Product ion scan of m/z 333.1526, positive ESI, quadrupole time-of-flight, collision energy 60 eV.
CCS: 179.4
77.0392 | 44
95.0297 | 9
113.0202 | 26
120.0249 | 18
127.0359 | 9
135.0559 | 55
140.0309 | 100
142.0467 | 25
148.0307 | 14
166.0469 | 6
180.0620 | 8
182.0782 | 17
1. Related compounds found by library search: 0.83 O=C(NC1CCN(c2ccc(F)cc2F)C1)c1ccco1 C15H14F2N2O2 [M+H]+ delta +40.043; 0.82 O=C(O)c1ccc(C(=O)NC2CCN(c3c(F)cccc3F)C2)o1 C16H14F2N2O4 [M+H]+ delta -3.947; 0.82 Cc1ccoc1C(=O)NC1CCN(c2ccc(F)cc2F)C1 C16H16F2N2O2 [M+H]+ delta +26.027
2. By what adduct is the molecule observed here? [M+H]+
3. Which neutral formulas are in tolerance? C14H27F3OS2 (-0.7 ppm), C17H18F2N4O (+1.4 ppm), C12H21FN6O2S (+6.8 ppm); 52 CHNOPSFCl formulas within 10 ppm
4. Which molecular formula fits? C17H18F2N4O
5. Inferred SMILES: O=C(NC1CCN(c2ccc(F)cc2F)C1)c1cc(C2CC2)[nH]n1
